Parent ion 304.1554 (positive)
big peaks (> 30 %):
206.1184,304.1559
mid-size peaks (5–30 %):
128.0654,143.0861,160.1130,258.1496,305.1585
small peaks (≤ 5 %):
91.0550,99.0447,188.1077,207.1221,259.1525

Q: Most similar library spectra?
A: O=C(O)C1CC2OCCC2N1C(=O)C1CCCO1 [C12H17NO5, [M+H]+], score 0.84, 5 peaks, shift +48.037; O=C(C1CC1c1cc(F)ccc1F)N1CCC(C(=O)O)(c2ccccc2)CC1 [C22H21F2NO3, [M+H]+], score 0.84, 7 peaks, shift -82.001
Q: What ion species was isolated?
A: [M+H]+
Q: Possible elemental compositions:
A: C14H22FNO5 (-0.3 ppm), C17H21NO4 (+3.5 ppm), C14H25NO4S (-7.6 ppm); 23 CHNOPSFCl formulas within 10 ppm
Q: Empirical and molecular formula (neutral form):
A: C17H21NO4
Q: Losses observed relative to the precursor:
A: CH2O2 (formic acid (or H2O + CO)) to 258.1496
Q: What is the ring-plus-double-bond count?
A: 8
Q: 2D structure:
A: C1OCCC1C(=O)N1CCC(C(=O)O)(c2ccccc2)CC1
Q: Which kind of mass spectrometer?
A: Bruker timsTOF Pro 2
Q: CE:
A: 20/40/60 eV combined
Q: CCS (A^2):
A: 171.1
